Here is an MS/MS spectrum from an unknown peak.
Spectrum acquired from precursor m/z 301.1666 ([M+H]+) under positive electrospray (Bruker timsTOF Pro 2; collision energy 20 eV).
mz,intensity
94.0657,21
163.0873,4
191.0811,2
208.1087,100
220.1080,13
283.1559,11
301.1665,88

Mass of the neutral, [M+H]+ basis: 301.1666 - 1.0073 = 300.1593 Da
Within 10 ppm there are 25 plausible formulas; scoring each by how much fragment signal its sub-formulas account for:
C9H20N10S 0.0 ppm, 93%
C16H20N4O2 +2.3 ppm, 100%
C14H25N2O3P -3.2 ppm, 99%
C15H25ClN2O2 -3.8 ppm, 96%
C9H17FN10O +7.5 ppm, 100%
Rather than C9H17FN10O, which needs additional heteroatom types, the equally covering C16H20N4O2 is selected (+2.3 ppm, RDBE 9).
Main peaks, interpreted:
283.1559 C16H19N4O+, loss of water (H2O)
220.1080 C11H14N3O2+, loss of C5H7N
208.1087 C10H14N3O2+, loss of C6H7N
163.0873 C9H11N2O+, loss of C7H10N2O
94.0657 C6H8N+, loss of C10H13N3O2
These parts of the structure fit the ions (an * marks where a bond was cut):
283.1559 *CCN(CC*)c1ccnc(C(=O)NCCc2ccc[nH]2)c1
220.1080 *CNC(=O)c1cc(N2CCOCC2)ccn1
208.1087 *NC(=O)c1cc(N2CCOCC2)ccn1
163.0873 *c1cc(N2CCOCC2)ccn1
Structure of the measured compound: 4-(morpholin-4-yl)-N-[2-(1H-pyrrol-2-yl)ethyl]pyridine-2-carboxamide, C16H20N4O2, O=C(NCCc1ccc[nH]1)c1cc(N2CCOCC2)ccn1.
